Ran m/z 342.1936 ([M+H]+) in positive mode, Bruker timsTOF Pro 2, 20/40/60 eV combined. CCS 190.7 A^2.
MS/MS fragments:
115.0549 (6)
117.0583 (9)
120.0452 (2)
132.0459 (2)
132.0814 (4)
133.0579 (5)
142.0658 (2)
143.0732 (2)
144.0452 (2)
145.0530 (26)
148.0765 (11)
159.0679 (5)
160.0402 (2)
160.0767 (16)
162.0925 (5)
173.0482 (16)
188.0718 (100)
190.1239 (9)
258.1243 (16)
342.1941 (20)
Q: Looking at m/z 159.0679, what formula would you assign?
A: C8H7N4+
Q: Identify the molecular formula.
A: C18H23N5O2
Q: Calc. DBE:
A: 10
Q: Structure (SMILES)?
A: c1cc(-n2nnc(C(=O)NCC(C)C#N)c2CC)ccc1OC(C)C
Q: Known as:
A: N-(2-cyano-2-methylethyl)-5-ethyl-1-[4-(propan-2-yloxy)phenyl]-1H-1,2,3-triazole-4-carboxamide
